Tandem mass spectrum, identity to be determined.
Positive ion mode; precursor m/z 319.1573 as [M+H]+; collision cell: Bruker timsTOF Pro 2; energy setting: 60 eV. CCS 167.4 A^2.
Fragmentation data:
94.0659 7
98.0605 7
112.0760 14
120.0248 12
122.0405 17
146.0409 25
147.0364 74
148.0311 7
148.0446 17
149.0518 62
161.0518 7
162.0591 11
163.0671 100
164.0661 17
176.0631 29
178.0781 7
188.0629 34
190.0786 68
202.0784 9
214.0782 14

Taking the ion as [M+H]+, the neutral mass is 319.1573 - 1.0073 = 318.1500 Da.
Taking C16H19FN4O2 from the 36 candidates at 10 ppm (+2.6 ppm error, RDBE 9).
Sub-formulas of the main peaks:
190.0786 C10H9FN3+, loss of C6H11NO2
188.0629 C10H7FN3+, loss of C6H13NO2
176.0631 C9H7FN3+, loss of C7H13NO2
149.0518 C8H6FN2+, loss of C8H14N2O2
147.0364 C8H4FN2+, loss of C8H16N2O2
Formula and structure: C16H19FN4O2; OCC12COCCN1CCN(c1ncnc3ccc(F)cc13)C2
